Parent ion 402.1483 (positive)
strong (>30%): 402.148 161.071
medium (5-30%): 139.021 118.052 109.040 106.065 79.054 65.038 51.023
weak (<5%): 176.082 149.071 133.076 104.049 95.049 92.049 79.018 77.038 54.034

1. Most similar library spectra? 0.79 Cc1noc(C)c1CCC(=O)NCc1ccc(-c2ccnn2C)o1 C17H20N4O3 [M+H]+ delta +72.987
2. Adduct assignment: [M+H]+
3. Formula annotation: C20H23N3O4S
4. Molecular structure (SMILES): CC(C)S(=O)(=O)c1ccc(CC(=O)NCc2ccc(-c3ccnn3C)o2)cc1
5. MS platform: Orbitrap ID-X, MSn scans merged into one pseudo-MS2
6. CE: stepped or merged NCE 20/40/45/60
